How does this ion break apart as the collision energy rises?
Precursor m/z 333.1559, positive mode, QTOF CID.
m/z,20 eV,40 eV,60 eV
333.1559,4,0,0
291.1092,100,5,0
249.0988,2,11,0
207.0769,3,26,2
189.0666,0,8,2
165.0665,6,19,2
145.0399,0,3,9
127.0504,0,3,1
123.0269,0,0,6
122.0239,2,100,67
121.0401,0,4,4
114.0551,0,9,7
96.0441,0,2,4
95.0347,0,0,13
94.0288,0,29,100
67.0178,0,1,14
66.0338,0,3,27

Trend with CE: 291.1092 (C13H15N4O4+) dominant early, 94.0288 (C5H4NO+) dominant late.
{"adduct": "[M+H]+", "fragments": "291.1092 C13H15N4O4+; 249.0988 C11H13N4O3+; 207.0769 C10H11N2O3+; 165.0665 C8H9N2O2+; 122.0239 C6H4NO2+; 94.0288 C5H4NO+; 67.0178 C4H3O+; 66.0338 C4H4N+", "formula": "C16H20N4O4", "smiles": "c1(C)nnc(C2CN(C(=O)c3ccnc(OC(C)C)c3)CCO2)o1"}
